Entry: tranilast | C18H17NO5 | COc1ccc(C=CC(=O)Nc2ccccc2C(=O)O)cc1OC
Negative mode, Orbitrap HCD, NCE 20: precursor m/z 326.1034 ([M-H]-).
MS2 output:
123.0448 ... 2 C7H7O2-; 144.0449 ... 17 C9H6NO-; 254.1177 ... 13 C16H16NO2-; 266.0813 ... 11 C16H12NO3-; 267.0891 ... 6 C16H13NO3-; 282.1125 ... 78 C17H16NO3-; 326.1023 ... 100 C18H16NO5-
